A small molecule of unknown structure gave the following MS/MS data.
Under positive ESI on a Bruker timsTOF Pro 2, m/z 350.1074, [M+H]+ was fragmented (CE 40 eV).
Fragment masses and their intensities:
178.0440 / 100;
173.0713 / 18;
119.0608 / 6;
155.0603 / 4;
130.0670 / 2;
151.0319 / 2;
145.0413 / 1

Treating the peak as [M+H]+ leaves a neutral of 350.1074 - 1.0073 = 349.1001 Da.
There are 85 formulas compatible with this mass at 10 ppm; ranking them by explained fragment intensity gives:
C18H15N5OS +1.1 ppm, 100%
C15H13F2N5O3 +4.2 ppm, 100%
C13H15F4N5S +4.9 ppm, 100%
Equal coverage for C18H15N5OS and C15H13F2N5O3 in the MS/MS; the formula we report is C18H15N5OS (+1.1 ppm, RDBE 14).
Major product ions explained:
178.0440 C8H8N3S+, loss of C10H8N2O
173.0713 C10H9N2O+, loss of C8H7N3S
155.0603 C10H7N2+, loss of C8H9N3OS
119.0608 C7H7N2+, loss of C11H9N3OS
Our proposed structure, N#Cc1ccccc1NC(=O)CCSc1nncn1-c1ccccc1, matches the formula C18H15N5OS.
